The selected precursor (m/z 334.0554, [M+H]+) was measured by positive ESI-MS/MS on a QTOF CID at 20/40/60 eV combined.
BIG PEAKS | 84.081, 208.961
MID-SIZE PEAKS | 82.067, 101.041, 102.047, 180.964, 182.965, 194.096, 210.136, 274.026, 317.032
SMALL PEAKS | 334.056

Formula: C15H16BrN3O
Rdbe: 9
Smiles: NC1(c2noc(C=Cc3cccc(Br)c3)n2)CCCC1
